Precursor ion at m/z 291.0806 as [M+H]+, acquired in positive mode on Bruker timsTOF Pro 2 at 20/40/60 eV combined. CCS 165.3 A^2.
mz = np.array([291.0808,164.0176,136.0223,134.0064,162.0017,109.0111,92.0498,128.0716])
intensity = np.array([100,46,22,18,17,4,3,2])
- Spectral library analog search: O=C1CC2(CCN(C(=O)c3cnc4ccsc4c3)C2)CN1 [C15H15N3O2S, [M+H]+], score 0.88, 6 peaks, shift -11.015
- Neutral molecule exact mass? 290.0725
- Identify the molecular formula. C14H14N2O3S
- What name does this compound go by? (3S)-1-{thieno[3,2-b]pyridine-6-carbonyl}piperidine-3-carboxylic acid
- In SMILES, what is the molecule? O=C(O)C1CCCN(C(=O)c2cnc3ccsc3c2)C1
